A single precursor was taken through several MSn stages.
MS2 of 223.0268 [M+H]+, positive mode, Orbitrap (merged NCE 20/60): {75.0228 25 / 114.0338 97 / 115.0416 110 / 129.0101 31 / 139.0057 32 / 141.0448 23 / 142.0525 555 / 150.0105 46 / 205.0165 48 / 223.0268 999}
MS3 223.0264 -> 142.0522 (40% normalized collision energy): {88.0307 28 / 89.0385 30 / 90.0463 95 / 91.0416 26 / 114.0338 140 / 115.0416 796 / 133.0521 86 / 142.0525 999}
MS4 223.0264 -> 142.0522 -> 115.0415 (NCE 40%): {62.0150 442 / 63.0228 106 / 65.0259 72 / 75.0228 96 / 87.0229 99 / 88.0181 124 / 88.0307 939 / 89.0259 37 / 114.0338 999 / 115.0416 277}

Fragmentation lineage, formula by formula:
C10H8ClN2O2+ -(CH2ClO2)-> C9H6N2+ -(CHN)-> C8H5N+
1. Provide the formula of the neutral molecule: C10H7ClN2O2
2. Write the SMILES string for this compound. c1(-n2ccc(C(=O)O)n2)ccccc1Cl
